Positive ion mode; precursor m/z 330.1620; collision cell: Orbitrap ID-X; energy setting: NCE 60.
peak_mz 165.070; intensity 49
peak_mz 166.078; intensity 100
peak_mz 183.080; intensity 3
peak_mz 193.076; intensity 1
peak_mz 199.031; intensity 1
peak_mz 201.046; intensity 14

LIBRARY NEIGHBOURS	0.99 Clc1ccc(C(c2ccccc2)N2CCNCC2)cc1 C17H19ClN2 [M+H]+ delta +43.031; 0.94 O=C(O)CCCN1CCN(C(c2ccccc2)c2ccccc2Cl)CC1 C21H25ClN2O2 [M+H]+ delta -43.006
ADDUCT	[M+H]+
NEUTRAL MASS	329.1546
FORMULA	C20H24ClNO
FRAGMENTS	201.046 C13H10Cl+; 183.080 C13H11O+; 166.078 C13H10+; 165.070 C13H9+
CLASS	Diphenylmethanes
GROUPS	tertiary amine; benzene ring; piperidine; aryl chloride
SMILES	c1ccccc1C(OCCN1CCCCC1)c1ccc(Cl)cc1
NAME	cloperastine
